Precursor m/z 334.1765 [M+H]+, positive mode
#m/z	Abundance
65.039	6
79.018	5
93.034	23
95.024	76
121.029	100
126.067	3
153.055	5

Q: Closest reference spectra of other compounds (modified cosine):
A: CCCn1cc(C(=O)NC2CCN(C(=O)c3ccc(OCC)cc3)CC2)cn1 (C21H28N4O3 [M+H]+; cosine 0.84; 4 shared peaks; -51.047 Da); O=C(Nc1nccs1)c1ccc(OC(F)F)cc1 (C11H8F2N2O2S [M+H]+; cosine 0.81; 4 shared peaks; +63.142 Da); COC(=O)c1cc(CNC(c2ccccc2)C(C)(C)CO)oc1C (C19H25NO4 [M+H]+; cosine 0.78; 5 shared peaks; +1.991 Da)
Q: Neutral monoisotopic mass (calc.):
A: 333.1689
Q: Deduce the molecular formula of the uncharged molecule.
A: C17H23N3O4
Q: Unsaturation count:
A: 8
Q: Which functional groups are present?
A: ester, amide, methoxy, furan, pyrazole
Q: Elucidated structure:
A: COC(=O)c1cc(CN(C)C(=O)c2cnn(C(C)(C)C)c2)oc1C
Q: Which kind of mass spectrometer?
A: Bruker timsTOF Pro 2
Q: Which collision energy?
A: 60 eV
Q: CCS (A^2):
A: 186.9
